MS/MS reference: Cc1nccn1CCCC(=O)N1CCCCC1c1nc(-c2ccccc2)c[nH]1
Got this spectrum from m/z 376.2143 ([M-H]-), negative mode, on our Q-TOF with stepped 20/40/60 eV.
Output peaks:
m/z;INTENSITY
81.046;32.1
143.062;2.3
156.068;4.8
166.098;2.1
182.085;8.1
209.108;15.7
226.135;100.0
376.215;96.7
Ion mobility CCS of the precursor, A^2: 197.1
